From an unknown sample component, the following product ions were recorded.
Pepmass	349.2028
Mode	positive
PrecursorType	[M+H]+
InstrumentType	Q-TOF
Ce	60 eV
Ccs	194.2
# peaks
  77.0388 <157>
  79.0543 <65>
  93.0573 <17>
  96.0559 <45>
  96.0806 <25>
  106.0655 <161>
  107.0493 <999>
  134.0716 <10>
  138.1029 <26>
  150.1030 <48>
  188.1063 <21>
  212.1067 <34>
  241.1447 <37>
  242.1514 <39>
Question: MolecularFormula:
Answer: C21H24N4O
Question: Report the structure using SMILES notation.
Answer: Oc1cccc(CNc2ccc(Cc3nnc4n3CCCCC4)cc2)c1
